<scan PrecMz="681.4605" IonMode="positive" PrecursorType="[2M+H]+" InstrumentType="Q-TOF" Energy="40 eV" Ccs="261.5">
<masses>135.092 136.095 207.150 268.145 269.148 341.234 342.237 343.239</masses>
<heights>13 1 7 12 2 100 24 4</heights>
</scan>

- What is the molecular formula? C20H28N4O
- Note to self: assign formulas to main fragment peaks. 341.234 C20H29N4O+; 268.145 C16H18N3O+; 207.150 C12H19N2O+; 135.092 C8H11N2+
- Which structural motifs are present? amide, secondary amine, benzene ring, pyrazole
- SMILES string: O=C(c1ccc(CNC2CCCc3c2cnn3C)cc1)N(CC)CC
